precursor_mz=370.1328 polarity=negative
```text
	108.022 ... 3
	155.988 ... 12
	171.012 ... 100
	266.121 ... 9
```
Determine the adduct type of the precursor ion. [M+HCOO]-. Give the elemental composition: C16H23NO4S. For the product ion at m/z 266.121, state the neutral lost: C3H4O4. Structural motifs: amide, sulfone, benzene ring. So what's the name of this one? N-cycloheptyl-2-(4-methanesulfonylphenoxy)acetamide. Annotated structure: CS(=O)(=O)c1ccc(OCC(=O)NC2CCCCCC2)cc1. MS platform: Bruker timsTOF Pro 2. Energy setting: 40 eV. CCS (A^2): 191.1.
